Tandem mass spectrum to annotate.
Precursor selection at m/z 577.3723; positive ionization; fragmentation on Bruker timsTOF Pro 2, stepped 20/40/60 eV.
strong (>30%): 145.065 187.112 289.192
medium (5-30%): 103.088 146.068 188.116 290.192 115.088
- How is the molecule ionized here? [2M+H]+
- Mass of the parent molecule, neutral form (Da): 288.1838
- What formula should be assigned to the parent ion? C34H49N4O4+
- What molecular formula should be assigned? C17H24N2O2
- DBE: 7
- functional_groups: amide; secondary amine; benzene ring; furan
- Suggested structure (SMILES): CCCCc1oc2ccccc2c1CNCC(=O)N(C)C
